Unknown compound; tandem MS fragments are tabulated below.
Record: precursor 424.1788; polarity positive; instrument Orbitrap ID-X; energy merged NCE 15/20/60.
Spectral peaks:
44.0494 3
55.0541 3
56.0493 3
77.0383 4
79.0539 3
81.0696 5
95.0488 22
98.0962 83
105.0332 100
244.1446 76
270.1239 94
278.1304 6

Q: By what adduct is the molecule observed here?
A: [M+H]+
Q: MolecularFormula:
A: C22H22FN5O3
Q: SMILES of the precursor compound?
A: NC(=O)c1cc(NC(=O)N2CCCCCC2c2noc(-c3ccccc3)n2)ccc1F
